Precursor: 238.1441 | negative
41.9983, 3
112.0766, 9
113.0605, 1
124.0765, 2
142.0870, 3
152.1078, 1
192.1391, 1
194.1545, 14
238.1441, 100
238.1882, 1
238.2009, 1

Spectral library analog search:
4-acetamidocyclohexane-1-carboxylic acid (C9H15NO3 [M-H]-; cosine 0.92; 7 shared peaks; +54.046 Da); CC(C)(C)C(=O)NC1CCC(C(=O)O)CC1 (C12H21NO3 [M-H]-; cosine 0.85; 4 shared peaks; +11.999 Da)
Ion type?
[M-H]-
Empirical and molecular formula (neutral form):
C13H21NO3
Can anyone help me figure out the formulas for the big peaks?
194.1545 C12H20NO-; 142.0870 C7H12NO2-; 112.0766 C6H10NO-; 41.9983 CNO-
rdbe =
4
Substructures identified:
carboxylic acid; amide
Q: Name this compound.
4-cyclopentaneamidocyclohexane-1-carboxylic acid
Suggested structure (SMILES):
C(=O)(O)C1CCC(NC(=O)C2CCCC2)CC1
Which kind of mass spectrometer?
Orbitrap ID-X
Collision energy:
stepped or merged NCE 20/45/60
